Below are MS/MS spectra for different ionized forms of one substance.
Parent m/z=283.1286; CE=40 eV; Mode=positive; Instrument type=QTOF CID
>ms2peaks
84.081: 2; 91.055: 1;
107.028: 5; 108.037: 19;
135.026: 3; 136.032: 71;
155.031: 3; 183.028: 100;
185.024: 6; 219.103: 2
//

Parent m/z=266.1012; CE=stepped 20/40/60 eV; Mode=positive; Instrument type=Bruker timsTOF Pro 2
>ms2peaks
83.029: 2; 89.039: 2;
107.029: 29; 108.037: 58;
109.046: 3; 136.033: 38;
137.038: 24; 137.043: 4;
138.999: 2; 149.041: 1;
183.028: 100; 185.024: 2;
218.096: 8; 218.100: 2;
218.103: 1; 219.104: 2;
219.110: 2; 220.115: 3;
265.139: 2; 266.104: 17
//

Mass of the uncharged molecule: 282.1213 from 283.1286 as [M+H]+, 282.1205 from 266.1012 as [M+H-NH3]+.
Question: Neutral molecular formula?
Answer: C14H19FN2OS
Question: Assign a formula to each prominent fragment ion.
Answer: from the [M+H-NH3]+ precursor, 183.028 C9H8FOS+, 136.033 C8H5FO+, 108.037 C7H5F+, 107.029 C7H4F+
Question: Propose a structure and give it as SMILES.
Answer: c1(C(=O)N2CCCC(N)C2)ccc(F)c(CSC)c1
